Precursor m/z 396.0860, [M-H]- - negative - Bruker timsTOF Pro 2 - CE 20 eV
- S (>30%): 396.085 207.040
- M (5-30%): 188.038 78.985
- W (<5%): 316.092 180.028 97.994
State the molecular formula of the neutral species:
C17H20FN3O3S2
Translate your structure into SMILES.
CS(=O)(=O)CC1CCCN1C(=O)Nc1ncc(Cc2ccc(F)cc2)s1
